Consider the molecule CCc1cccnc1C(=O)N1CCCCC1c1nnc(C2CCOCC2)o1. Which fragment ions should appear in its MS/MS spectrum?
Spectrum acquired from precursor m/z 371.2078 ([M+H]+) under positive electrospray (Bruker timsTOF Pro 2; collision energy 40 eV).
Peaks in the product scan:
Peak m/z:
78.035, 106.066, 134.061, 217.134
rel. int.:
2, 100, 42, 87
Collision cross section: 194.2
